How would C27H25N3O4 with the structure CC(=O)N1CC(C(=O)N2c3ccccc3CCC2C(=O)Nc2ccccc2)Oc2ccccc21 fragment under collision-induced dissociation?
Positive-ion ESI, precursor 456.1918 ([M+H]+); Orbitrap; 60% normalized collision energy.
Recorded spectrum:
W, 0-5%: 156.081 | M, 5-30%: 106.065, 176.071 | S, 30-100%: 132.081, 134.060
